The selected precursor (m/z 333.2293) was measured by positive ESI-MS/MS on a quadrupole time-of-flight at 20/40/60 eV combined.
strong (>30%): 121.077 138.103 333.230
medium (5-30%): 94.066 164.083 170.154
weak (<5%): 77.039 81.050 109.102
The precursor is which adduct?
[M+H]+
Formula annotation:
C18H28N4O2
Formula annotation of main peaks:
170.154 C10H20NO+, 164.083 C8H10N3O+, 138.103 C7H12N3+, 121.077 C7H9N2+, 109.102 C8H13+, 94.066 C6H8N+, 77.039 C6H5+
2D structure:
O=C(NC1CCC2(CCOCC2)CC1)NC1CCc2[nH]ncc2C1
